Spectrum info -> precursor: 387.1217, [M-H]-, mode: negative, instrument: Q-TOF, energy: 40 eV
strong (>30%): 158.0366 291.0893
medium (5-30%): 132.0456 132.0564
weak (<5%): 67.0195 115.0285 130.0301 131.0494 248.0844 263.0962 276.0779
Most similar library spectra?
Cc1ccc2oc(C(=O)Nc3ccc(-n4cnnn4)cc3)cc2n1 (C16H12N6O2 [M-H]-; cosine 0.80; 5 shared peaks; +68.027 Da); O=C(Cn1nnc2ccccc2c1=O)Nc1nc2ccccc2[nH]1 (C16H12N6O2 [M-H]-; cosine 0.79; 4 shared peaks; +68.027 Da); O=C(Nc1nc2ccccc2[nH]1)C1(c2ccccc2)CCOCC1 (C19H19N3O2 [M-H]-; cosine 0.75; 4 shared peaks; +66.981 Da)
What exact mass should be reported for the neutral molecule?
388.1284
Empirical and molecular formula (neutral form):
C20H16N6O3
Major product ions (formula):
132.0456 C8H6NO-; 130.0301 C8H4NO-
Which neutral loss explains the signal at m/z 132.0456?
C12H9N5O2
What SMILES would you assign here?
c1cc(C)c(NC(=O)c2ccco2)cc1C(=O)Nc1cccc(-n2cnnn2)c1
